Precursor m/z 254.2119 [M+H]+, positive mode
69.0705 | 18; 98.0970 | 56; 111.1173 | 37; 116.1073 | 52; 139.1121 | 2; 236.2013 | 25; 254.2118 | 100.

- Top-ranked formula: C15H27NO2
- Give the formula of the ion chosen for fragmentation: C15H28NO2+
- Going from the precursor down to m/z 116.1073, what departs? C9H14O
- Rings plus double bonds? 3
- Predicted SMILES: CCC1CCC(C(=O)N2CCC(C)C(O)C2)CC1
- MS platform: Bruker timsTOF Pro 2
- Collision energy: 20/40/60 eV combined
- Collision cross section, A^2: 163.4
